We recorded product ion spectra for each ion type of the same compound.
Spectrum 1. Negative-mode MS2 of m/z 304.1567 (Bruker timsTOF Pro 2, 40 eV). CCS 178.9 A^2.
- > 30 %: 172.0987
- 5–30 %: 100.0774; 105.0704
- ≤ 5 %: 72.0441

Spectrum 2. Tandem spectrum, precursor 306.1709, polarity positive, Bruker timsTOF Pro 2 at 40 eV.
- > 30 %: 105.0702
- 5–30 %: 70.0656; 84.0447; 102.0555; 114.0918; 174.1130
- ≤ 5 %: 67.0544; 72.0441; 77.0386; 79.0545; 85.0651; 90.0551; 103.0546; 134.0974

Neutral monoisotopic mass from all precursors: 305.1640 from 304.1567 as [M-H]-; 305.1636 from 306.1709 as [M+H]+.
FORMULA: C17H23NO4
FRAGMENTS: from the [M+H]+ precursor, 174.1130 C8H16NO3+, 114.0918 C6H12NO+, 105.0702 C8H9+, 102.0555 C4H8NO2+, 84.0447 C4H6NO+
SMILES: Cc1ccccc1CC(=O)N(CCC(=O)O)C1CCOCC1
